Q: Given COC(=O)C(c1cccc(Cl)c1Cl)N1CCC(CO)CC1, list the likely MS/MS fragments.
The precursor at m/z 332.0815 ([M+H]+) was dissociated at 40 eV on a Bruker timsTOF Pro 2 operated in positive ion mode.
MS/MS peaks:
5-30%	158.9765,114.0917,125.0157,96.0811,216.9823,182.0140
above 30% of base peak	188.9873,272.0612
Collision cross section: 171.3
